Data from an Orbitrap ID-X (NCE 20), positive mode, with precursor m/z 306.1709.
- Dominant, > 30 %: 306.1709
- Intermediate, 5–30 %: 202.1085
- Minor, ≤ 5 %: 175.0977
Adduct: [M+H]+
Exact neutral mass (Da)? 305.1640
So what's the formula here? C18H19N5
Main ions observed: 202.1085 C10H12N5+
Deduced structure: Cc1cc(C)n(-c2nccnc2N2CCc3ccccc3C2)n1
